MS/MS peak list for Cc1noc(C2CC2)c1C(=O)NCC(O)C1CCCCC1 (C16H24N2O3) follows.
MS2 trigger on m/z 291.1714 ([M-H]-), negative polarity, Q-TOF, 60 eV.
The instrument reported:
{65.9985, 999}
{107.0382, 893}
{108.0467, 518}
{93.0346, 487}
{105.0468, 257}
{122.0605, 221}
{81.0483, 210}
{142.0688, 207}
{177.0744, 163}
{164.0583, 142}
{123.0202, 128}
{96.0321, 100}
{135.0566, 99}
{90.0344, 99}
{165.0663, 93}
CCS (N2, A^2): 175.3
